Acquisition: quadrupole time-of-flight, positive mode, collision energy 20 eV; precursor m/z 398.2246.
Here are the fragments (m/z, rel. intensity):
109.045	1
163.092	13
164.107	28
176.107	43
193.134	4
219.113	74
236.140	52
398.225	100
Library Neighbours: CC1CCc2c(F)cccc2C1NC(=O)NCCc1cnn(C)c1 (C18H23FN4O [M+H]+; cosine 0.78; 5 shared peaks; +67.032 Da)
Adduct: [M+H]+
Neutral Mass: 397.2166
Candidate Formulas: C23H28FN3O2 (+1.9 ppm), C22H33ClFNO2 (-2.7 ppm), C18H37ClNO4P (+6.2 ppm); 56 CHNOPSFCl formulas within 10 ppm
Formula: C23H28FN3O2
Smiles: O=C(NCc1ccccc1N1CCOCC1)NC1(c2ccc(F)cc2)CCCC1
